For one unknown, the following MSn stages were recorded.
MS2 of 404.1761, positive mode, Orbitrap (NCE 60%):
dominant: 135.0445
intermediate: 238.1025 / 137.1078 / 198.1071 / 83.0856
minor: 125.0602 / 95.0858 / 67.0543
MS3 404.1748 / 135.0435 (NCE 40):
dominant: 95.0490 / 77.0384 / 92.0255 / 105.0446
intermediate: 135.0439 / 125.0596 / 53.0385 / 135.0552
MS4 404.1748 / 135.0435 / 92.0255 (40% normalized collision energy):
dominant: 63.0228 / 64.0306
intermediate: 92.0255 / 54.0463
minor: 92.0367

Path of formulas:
C19H26N5O3S+, minus C11H19N5OS gives C8H7O2+, minus C2H3O gives C6H4O+
adduct	[M+H]+
formula	C19H25N5O3S
smiles	COc1ccc(C(=O)NNC(=O)CSc2nnc(C3CCCCC3)n2C)cc1
